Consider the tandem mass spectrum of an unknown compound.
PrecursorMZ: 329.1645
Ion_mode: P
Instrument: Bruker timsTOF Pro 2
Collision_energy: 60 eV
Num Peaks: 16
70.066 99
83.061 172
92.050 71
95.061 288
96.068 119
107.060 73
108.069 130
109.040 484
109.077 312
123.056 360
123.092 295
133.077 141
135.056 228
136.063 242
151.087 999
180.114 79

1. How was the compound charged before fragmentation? [M+H]+
2. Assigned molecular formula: C14H24N4O3S
3. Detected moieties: amide, sulfonamide, pyrrolidine, pyrazole
4. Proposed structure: CCNS(=O)(=O)C1CCN(C(=O)c2c(C)n[nH]c2C(C)C)C1
5. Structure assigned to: N-ethyl-1-[3-methyl-5-(propan-2-yl)-1H-pyrazole-4-carbonyl]pyrrolidine-3-sulfonamide
